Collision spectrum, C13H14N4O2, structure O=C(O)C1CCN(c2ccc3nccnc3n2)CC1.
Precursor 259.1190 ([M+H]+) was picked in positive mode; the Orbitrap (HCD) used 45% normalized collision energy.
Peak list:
159.0664:999[C8H7N4+] 213.1135:357[C12H13N4+] 185.0821:179[C10H9N4+] 259.1189:121[C13H15N4O2+] 241.1084:120[C13H13N4O+] 212.1058:90[C12H12N4+] 211.0980:52[C12H11N4+] 223.0980:35[C13H11N4+] 147.0665:34[C7H7N4+] 196.0869:32[C12H10N3+] 67.0541:31[C5H7+] 197.0822:20[C11H9N4+]
